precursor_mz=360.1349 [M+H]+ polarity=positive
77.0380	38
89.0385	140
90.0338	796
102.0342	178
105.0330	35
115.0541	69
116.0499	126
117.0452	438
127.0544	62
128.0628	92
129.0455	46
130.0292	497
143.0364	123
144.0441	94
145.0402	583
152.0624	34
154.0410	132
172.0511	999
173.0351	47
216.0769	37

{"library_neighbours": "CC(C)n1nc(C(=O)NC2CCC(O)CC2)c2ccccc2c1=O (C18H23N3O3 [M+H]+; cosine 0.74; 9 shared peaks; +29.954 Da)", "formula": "C21H17N3O3", "groups": "amide, benzene ring", "smiles": "c1ccc2cc(OCCNC(=O)c3n[nH]c(=O)c4ccccc34)ccc2c1", "instrument": "Bruker timsTOF Pro 2", "collision_energy": "60 eV", "ccs": "176.5"}
